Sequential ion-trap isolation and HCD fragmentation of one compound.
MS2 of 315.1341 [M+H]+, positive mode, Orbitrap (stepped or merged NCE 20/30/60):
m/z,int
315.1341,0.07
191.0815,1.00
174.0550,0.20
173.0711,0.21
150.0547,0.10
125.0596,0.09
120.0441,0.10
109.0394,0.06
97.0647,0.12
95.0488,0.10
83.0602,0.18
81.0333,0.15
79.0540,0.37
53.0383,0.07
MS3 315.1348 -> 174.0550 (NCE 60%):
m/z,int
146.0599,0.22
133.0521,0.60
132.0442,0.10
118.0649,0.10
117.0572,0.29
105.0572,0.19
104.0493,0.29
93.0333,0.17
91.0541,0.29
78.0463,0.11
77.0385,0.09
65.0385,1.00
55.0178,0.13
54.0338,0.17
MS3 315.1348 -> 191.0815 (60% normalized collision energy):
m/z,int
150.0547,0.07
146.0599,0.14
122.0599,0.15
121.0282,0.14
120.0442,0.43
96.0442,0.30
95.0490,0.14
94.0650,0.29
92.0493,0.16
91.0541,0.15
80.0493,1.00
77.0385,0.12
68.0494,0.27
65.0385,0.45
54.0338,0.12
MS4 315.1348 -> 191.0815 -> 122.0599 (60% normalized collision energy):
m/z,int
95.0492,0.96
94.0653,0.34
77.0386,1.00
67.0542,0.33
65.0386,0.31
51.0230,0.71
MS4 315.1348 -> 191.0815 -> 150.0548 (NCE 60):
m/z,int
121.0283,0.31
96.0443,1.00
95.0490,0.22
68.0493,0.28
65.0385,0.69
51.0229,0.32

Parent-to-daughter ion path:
C17H19N2O4+ -(C7H11NO2)-> C10H8NO2+
C17H19N2O4+ -(C7H8O2)-> C10H11N2O2+ -(C3H3NO)-> C7H8NO+
C17H19N2O4+ -(C7H8O2)-> C10H11N2O2+ -(C2H3N)-> C8H8NO2+
What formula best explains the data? C17H18N2O4. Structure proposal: c1ccc2c(c1)OCC(Cc1noc(C3CC4CCC3O4)n1)O2.
